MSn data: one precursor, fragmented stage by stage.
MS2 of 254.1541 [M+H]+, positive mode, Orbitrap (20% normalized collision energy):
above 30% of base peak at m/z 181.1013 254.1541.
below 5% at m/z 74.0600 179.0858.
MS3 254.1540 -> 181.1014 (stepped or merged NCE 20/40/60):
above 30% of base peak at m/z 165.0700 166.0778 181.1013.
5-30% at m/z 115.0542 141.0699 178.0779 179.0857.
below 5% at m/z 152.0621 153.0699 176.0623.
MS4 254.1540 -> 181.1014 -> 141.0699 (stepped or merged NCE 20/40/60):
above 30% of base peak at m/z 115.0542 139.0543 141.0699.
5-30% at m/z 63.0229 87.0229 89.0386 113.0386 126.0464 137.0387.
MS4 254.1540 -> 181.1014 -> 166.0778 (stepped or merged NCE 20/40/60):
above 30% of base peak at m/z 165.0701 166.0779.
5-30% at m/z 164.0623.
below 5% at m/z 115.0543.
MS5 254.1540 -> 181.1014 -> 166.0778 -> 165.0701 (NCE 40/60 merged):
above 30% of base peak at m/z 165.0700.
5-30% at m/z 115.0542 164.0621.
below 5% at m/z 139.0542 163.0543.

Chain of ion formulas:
C17H20NO+ -(C3H7NO)-> C14H13+ -(C3H4)-> C11H9+
C17H20NO+ -(C3H7NO)-> C14H13+ -(CH3)-> C13H10+ -(H)-> C13H9+
1. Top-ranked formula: C17H19NO
2. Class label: Organic nitrogen compounds > Organonitrogen compounds > Amines
3. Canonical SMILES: c1cccc2c1C(c1ccccc1)OCCN(C)C2
4. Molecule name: Nefopam
